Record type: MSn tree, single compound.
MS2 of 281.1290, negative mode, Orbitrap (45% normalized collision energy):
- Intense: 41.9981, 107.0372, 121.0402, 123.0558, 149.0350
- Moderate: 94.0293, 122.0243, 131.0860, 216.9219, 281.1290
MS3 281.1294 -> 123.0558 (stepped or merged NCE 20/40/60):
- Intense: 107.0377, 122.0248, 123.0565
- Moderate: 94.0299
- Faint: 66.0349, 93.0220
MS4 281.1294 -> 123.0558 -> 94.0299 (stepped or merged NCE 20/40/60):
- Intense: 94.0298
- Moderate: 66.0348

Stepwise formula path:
C17H17N2O2- -(C11H10O)-> C6H7N2O- -(CH3N)-> C5H4NO-
1. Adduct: [M-H]-
2. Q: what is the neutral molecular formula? C17H18N2O2
3. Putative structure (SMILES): CC1(c2ccccc2)CC1C(=O)NCc1cncc(O)c1
